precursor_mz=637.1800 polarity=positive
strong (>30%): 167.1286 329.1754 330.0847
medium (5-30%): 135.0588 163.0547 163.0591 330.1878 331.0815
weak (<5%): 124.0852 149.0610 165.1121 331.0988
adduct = [2M+Na]+
formula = C17H13N3O3
precursor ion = C34H26N6NaO6+
groups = amide; lactam; nitrile; benzene ring
smiles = N#Cc1ccccc1OCC(=O)N1CC(=O)Nc2ccccc21
instrument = Bruker timsTOF Pro 2
collision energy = 60 eV
ccs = 240.1
